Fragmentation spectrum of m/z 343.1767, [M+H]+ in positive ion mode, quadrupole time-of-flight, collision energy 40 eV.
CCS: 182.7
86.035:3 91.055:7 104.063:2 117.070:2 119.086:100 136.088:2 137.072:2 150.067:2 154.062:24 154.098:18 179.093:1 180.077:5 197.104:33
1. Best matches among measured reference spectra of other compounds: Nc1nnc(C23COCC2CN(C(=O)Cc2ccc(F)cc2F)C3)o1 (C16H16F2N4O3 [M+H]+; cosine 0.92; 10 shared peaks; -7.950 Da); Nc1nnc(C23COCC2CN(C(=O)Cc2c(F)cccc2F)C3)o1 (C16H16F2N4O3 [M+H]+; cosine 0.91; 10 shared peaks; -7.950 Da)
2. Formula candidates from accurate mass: C9H24FN8O3P (+0.4 ppm), C18H22N4O3 (+0.7 ppm), C15H26ClF3N2O (+2.5 ppm), C12H24F2N4O5 (-6.0 ppm); 49 CHNOPSFCl formulas within 10 ppm
3. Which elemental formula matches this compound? C18H22N4O3
4. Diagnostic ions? 91.055 = benzyl/tropylium
5. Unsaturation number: 10
6. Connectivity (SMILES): Cc1ccc(C)c(CC(=O)N2CC3COCC3(c3nnc(N)o3)C2)c1
